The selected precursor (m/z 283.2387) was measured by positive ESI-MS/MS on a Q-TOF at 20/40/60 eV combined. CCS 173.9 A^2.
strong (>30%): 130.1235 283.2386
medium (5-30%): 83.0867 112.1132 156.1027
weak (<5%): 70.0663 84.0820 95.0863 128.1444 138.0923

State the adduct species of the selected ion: [M+H]+. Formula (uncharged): C16H30N2O2. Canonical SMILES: C1CCC(CO)CCN1C(=O)NCC1CCCCCC1.
